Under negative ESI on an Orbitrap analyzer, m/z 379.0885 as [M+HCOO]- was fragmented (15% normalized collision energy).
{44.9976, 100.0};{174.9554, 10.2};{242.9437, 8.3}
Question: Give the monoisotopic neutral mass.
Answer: 334.0907
Question: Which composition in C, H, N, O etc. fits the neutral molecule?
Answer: C17H19ClN2OS
